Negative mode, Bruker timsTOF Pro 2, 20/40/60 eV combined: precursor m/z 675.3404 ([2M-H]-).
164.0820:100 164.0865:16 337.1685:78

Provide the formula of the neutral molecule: C19H22N4O2. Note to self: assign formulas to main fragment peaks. 337.1685 C19H21N4O2-, 164.0820 C8H10N3O-. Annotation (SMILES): c1cc(NC(=O)NC(c2ccccc2)C2CC2)cc(C(=O)N(C)C)n1.
